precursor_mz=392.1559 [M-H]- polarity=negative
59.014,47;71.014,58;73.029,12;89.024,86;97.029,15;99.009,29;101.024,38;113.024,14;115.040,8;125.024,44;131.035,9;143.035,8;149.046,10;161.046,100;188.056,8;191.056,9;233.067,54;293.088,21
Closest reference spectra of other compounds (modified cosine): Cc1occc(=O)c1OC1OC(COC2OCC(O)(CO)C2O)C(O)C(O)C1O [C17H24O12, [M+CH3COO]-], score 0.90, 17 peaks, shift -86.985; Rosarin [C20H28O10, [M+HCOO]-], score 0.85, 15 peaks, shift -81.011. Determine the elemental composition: C16H27NO10. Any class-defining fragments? 113.024 = hexuronic-acid or hexose ring fragment; 59.014 = acetate or sugar cross-ring ion. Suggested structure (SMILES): CC(C)C(C#N)OC1OC(COC2OCC(O)(CO)C2O)C(O)C(O)C1O. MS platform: Orbitrap ID-X. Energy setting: NCE 30.
